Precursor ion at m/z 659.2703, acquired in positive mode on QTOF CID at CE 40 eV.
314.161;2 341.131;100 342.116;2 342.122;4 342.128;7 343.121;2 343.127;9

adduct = [2M+Na]+
formula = C17H22N2O2S
